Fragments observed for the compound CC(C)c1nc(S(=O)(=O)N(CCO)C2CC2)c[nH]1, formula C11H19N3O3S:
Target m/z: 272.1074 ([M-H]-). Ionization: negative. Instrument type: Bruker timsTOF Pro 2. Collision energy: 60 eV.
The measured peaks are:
Major (above 30% of base peak): m/z 108.0688; 109.0401
Moderate (5-30%): m/z 65.0138; 124.0647
Minor (below 5%): m/z 64.0064; 82.0292; 94.0533
